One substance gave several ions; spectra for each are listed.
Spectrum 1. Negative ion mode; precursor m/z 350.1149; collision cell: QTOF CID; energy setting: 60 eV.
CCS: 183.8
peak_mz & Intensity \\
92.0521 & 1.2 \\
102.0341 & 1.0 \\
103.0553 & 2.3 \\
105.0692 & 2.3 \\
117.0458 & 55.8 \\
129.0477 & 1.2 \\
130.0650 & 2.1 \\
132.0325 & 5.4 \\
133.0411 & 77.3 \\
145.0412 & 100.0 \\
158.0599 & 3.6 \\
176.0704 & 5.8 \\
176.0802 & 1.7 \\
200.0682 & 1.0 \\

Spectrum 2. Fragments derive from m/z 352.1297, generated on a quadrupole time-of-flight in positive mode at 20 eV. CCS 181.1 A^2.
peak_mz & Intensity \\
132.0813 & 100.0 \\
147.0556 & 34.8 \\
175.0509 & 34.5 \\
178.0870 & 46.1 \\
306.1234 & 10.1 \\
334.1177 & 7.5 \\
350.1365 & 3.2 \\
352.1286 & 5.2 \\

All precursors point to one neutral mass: 351.1222 from 350.1149 as [M-H]-, 351.1224 from 352.1297 as [M+H]+.
1. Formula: C19H17N3O4
2. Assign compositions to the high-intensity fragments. from the [M+H]+ precursor, 306.1234 C18H16N3O2+, 178.0870 C10H12NO2+, 175.0509 C9H7N2O2+, 147.0556 C8H7N2O+, 132.0813 C9H10N+
3. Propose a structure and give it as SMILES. C1c2ccccc2CN(C(=O)Cn2c(=O)[nH]c3ccccc32)C1C(=O)O
